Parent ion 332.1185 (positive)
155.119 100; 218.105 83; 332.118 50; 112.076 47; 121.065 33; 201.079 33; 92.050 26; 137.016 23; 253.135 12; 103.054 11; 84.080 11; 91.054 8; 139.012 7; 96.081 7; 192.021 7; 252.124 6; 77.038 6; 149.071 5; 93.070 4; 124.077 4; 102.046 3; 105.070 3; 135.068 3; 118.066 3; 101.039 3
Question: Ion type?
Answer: [M+H]+
Question: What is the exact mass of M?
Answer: 331.1103
Question: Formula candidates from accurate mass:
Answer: C9H16F3N5O5 (+2.6 ppm), C14H22ClN3O2S (-2.7 ppm), C15H17N5O2S (+2.8 ppm), C9H17ClF3N7O (-6.9 ppm), C12H13N9O3 (-8.8 ppm); 59 CHNOPSFCl formulas within 10 ppm
Question: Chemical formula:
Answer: C15H17N5O2S
Question: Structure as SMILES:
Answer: Cc1cc(CNc2ccc3nnc(C)n3n2)ccc1S(C)(=O)=O
Question: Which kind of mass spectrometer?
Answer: Bruker timsTOF Pro 2
Question: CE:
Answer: 20/40/60 eV combined
Question: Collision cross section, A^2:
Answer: 184.1
